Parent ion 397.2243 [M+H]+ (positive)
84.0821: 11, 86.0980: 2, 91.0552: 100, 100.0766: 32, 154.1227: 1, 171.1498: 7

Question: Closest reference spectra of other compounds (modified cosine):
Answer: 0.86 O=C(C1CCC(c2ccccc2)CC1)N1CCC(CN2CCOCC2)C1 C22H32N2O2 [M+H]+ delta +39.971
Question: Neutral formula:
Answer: C22H28N4O3
Question: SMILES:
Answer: O=C(Nc1cccn(Cc2ccccc2)c1=O)N1CCC(CN2CCOCC2)C1
Question: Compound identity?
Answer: N-(1-benzyl-2-oxo-1,2-dihydropyridin-3-yl)-3-[(morpholin-4-yl)methyl]pyrrolidine-1-carboxamide
Question: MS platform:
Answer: Bruker timsTOF Pro 2
Question: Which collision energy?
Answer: 60 eV
Question: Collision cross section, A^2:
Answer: 187.3
